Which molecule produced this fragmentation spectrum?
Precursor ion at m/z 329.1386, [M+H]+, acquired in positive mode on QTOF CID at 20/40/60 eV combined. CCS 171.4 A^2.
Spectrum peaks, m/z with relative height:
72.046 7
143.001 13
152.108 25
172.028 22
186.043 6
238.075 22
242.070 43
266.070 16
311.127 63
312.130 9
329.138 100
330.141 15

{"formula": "C14H21ClN4O3", "smiles": "COc1ncc(Cl)c(N2CCCC(O)(CC(=O)N(C)C)C2)n1"}
